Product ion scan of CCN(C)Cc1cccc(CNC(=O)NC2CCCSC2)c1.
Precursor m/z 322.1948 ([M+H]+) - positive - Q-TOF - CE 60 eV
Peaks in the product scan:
67.054 (153) C5H7+
77.039 (69) C6H5+
85.011 (111) C4H5S+
91.054 (113) C7H7+
99.027 (233) C5H7S+
101.042 (1000) C5H9S+
103.054 (70) C8H7+
104.062 (79) C8H8+
105.070 (87) C8H9+
120.081 (113) C8H10N+
146.061 (149) C9H8NO+
CCS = 176.3
